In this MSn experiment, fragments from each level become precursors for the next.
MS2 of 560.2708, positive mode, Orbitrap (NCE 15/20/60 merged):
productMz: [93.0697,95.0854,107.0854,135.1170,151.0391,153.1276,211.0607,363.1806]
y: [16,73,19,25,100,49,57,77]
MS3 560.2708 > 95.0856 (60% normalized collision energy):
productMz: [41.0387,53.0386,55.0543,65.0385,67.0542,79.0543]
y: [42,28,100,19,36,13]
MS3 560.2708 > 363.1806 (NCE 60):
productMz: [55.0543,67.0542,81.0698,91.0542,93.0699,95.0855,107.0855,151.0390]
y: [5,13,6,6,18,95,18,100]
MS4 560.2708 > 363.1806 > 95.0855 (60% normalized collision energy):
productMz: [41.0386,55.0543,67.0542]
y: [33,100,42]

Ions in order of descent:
C26H42NO12+ -(C6H15NO6)-> C20H27O6+
1. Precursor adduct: [M+NH4]+
2. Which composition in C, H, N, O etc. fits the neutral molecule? C26H38O12
3. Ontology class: Organic oxygen compounds > Organooxygen compounds > Carbohydrates and carbohydrate conjugates
4. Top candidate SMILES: CC=C1C(OC2OC(CO)C(O)C(O)C2O)OC=C2C(=O)OC3CC(C(C)CO)C(COC(=O)CC21)C3C
5. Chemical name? Jasminin
